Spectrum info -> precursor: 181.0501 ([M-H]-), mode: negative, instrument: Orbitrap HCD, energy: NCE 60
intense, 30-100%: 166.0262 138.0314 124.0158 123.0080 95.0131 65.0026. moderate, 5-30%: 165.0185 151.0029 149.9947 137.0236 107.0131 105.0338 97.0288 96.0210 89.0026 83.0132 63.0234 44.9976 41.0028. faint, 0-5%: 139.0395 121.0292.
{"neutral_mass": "182.0579", "precursor_ion": "C9H9O4-", "fragments": "166.0262 C8H6O4-; 151.0029 C7H3O4-; 138.0314 C7H6O3-; 124.0158 C6H4O3-; 123.0080 C6H3O3-; 96.0210 C5H4O2-; 95.0131 C5H3O2-; 89.0026 C6HO-", "neutral_losses": "CH3 (a methyl radical) to 166.0262", "formula": "C9H10O4", "rdbe": "5", "class": "Organooxygen compounds", "np_class": "Polyketides; Phloroglucinols; Acyl phloroglucinols", "groups": "ketone; phenol; methoxy; benzene ring", "smiles": "COc1cc(O)cc(O)c1C(C)=O", "name": "1-(2,4-Dihydroxy-6-methoxyphenyl)ethan-1-one"}
